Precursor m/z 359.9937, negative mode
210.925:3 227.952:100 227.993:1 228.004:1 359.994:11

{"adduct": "[M-H]-", "formula": "C10H12BrN5O5", "rdbe": "7", "name": "8-Bromoguanosine", "smiles": "Nc1nc(=O)c2nc(Br)n(C3OC(CO)C(O)C3O)c2[nH]1", "instrument": "Orbitrap ID-X", "collision_energy": "NCE 30%"}
